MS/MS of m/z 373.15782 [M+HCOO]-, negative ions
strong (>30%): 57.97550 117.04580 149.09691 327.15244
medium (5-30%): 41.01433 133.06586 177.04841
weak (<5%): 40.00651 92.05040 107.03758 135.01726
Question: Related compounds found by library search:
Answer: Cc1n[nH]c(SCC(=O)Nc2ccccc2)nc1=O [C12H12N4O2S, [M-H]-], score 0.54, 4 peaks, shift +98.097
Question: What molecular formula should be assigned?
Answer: C19H24N2OS
Question: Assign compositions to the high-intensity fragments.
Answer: 327.15244 C19H23N2OS-, 177.04841 C9H9N2S-, 149.09691 C10H13O-, 133.06586 C9H9O-, 57.97550 CNS-
Question: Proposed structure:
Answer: CC(C)(C)c1ccc(OCCNC(=S)Nc2ccccc2)cc1
Question: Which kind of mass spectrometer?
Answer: Orbitrap ID-X, MSn scans merged into one pseudo-MS2
Question: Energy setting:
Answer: merged NCE 15/20/40/60
